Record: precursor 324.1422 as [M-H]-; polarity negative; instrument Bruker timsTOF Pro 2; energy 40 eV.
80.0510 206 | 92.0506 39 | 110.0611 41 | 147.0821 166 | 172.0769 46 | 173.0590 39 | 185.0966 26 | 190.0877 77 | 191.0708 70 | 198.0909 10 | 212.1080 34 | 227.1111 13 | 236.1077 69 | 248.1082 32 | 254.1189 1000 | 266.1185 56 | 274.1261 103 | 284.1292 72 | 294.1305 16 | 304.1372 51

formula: C17H21F2NO3
rdbe: 7
smiles: O=C(c1ccc2c(c1O)CCCC2)N1CCC(F)(F)C(CO)C1
